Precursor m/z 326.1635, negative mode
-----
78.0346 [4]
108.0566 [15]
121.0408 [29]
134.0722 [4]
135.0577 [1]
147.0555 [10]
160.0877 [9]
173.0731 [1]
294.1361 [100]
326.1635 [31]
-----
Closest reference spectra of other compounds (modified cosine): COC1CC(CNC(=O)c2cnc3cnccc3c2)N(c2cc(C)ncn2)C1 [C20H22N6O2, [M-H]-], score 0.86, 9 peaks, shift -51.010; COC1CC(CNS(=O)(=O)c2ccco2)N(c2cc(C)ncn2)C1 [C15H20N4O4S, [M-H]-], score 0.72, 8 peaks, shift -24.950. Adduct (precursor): [M-H]-. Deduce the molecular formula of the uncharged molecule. C17H21N5O2. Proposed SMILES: COC1CC(CNC(=O)c2cccnc2)N(c2cc(C)ncn2)C1. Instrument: Bruker timsTOF Pro 2. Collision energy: 20/40/60 eV combined. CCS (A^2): 185.1.
